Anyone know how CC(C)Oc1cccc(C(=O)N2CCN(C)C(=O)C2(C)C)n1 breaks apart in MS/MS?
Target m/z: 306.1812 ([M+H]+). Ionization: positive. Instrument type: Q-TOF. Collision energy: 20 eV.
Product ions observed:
178.098 100
264.135 69
126.092 31
306.183 18
165.067 14
246.125 13
179.096 11
220.145 5
236.140 4
221.132 3
